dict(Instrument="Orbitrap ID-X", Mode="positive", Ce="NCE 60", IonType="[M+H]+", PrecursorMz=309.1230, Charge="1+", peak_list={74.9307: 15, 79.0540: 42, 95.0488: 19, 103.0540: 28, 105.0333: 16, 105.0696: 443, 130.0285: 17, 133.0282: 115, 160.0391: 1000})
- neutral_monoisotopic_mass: 308.1161
- Which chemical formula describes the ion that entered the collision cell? C18H17N2O3+
- Deduce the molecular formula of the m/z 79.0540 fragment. C6H7+
- Which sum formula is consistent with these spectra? C18H16N2O3
- SMILES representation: O=C(CN1C(=O)c2ccccc2C1=O)NCCc1ccccc1
